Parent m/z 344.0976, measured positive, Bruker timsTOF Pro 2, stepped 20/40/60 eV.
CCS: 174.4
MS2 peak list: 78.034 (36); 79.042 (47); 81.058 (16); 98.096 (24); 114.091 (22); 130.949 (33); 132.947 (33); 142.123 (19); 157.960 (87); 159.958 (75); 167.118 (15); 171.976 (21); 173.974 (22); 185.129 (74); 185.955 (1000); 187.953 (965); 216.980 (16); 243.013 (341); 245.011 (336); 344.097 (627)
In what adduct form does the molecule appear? [M+H]+. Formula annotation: C14H22BrN3O2. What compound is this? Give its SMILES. C(CCN1CCC(O)CC1)NC(=O)c1cc(Br)cn1C.
